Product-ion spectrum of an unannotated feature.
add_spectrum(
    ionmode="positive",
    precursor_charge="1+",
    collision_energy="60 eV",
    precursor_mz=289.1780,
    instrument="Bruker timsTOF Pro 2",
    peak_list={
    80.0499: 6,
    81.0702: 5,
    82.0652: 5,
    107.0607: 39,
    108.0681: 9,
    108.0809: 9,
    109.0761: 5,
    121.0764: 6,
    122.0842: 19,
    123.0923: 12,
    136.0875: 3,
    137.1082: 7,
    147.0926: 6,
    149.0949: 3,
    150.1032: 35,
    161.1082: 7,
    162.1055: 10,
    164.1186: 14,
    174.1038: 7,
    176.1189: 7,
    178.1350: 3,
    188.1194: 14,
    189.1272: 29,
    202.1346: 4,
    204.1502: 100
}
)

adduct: [M+H]+
formula: C14H20N6O
smiles: CCc1cc(N2CCC(O)(Cn3ccnn3)C2)nc(C)n1
